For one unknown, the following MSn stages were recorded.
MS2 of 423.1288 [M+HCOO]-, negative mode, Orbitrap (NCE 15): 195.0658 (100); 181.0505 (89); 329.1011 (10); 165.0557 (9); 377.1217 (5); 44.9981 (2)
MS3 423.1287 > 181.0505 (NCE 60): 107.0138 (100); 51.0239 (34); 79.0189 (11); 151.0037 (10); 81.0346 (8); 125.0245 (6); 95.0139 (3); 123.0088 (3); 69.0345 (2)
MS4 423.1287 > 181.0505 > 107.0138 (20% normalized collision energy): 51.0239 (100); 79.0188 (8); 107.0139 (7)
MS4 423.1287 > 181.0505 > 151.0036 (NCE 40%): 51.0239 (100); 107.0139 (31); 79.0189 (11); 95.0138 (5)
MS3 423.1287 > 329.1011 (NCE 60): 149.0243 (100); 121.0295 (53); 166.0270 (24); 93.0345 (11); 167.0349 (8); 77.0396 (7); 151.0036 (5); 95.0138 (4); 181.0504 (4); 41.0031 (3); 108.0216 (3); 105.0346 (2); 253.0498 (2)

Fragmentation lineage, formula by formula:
C20H23O10- -(C11H14O6)-> C9H9O4- -(C3H6O2)-> C6H3O2-
C20H23O10- -(C11H14O6)-> C9H9O4- -(C2H6)-> C7H3O4-
C20H23O10- -(C2H6O4)-> C18H17O6-
Assigned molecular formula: C19H22O8
What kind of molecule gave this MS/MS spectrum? Lignans, neolignans and related compounds
Resolved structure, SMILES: C(O)(c1ccc(O)c(OC)c1)C(CO)Oc1ccc(C(=O)OC)cc1OC
